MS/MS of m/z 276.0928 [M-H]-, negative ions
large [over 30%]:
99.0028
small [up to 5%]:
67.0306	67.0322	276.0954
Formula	C12H15N5OS
Fragments	99.0028 C3H3N2S-
Smiles	CN(C)c1ncccc1CNC(=O)Nc1nccs1
Instrument	Bruker timsTOF Pro 2
Collision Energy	stepped 20/40 eV
Ccs	169.6
